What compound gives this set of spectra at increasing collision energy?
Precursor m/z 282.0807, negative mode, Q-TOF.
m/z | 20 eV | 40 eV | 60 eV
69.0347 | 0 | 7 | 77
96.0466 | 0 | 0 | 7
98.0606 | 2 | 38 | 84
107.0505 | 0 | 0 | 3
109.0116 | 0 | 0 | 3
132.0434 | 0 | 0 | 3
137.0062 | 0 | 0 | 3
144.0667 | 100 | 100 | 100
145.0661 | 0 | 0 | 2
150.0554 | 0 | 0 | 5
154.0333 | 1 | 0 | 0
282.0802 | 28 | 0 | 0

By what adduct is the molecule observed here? [M-H]-. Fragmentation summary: 144.0667 C6H10NO3-; 98.0606 C5H8NO-; 69.0347 C4H5O-. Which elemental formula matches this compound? C13H17NO4S. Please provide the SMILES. Cc1ccc(CC(=O)N2CCC(O)(C(=O)O)CC2)s1.
